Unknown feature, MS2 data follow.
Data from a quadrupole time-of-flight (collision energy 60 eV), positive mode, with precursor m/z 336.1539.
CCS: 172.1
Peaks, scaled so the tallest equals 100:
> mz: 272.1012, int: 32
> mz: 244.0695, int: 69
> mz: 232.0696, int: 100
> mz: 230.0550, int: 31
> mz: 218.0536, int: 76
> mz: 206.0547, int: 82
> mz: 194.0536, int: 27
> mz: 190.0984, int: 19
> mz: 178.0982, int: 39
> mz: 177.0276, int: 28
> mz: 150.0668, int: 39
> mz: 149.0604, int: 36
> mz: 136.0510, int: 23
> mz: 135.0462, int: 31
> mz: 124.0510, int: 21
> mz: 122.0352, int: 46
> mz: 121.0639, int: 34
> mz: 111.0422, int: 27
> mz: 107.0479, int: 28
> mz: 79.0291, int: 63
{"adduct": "[M+H]+", "neutral_mass": "335.1457", "precursor_ion": "C14H21F3N3O3+", "formula": "C14H20F3N3O3", "rdbe": "5", "smiles": "COCC1CN(c2ccc(OCC(F)(F)F)nn2)CC(C)(C)O1"}
